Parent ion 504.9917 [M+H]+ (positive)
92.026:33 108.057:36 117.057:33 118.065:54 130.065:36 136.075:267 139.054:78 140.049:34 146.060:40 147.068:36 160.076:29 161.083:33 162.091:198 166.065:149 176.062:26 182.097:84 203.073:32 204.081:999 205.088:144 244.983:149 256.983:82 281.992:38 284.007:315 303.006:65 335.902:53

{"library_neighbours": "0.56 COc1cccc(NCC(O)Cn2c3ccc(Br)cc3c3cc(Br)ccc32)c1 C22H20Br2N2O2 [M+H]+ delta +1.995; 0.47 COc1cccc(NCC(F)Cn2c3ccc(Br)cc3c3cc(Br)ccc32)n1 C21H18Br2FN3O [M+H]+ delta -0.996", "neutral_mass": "503.9848", "formula": "C22H19Br2FN2O", "precursor_ion": "C22H20Br2FN2O+", "smiles": "COc1cccc(NCC(F)Cn2c3ccc(Br)cc3c3cc(Br)ccc32)c1", "name": "P7C3-A20", "instrument": "Orbitrap ID-X, MSn scans merged into one pseudo-MS2", "collision_energy": "stepped or merged NCE 20/30/40/60"}
